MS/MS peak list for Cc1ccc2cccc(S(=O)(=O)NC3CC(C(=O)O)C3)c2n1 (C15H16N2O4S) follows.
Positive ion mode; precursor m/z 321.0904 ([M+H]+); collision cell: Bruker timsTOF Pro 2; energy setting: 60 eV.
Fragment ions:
|Product m/z|Abundance|Annotation|
|---|---|---|
|89.039|0.04||
|115.055|1.00||
|130.065|0.03|C9H8N+|
|140.050|0.06|C10H6N+|
|141.057|0.08||
|142.066|0.20|C10H8N+|
